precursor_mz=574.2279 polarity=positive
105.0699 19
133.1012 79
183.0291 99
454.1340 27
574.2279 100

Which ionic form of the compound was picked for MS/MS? [M+H]+. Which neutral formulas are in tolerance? C26H36ClN9S2 (-3.0 ppm), C33H35NO6S (+3.7 ppm), C28H42Cl2NO5P (+5.0 ppm); 253 CHNOPSFCl formulas within 5 ppm. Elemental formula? C33H35NO6S. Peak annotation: 454.1340 C24H24NO6S+, 133.1012 C10H13+, 105.0699 C8H9+. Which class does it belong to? Benzene and substituted derivatives / Anilides. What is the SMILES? CC(C)c1ccccc1Cc1cc(C(=O)Nc2ccc(S(=O)(=O)c3ccccc3C(C)(C)C)cc2)c(O)c(O)c1O. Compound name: TW-37. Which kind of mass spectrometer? Orbitrap ID-X. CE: NCE 20%.
